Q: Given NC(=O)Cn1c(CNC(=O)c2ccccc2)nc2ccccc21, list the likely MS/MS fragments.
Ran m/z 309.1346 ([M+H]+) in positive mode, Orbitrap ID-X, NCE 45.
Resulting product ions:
big peaks:
105.0331 [C7H5O+], 131.0600 [C8H7N2+]
mid-size peaks:
160.0867 [C9H10N3+], 77.0382 [C6H5+]
small peaks:
95.0488, 188.0818 [C10H10N3O+], 176.0819 [C9H10N3O+]
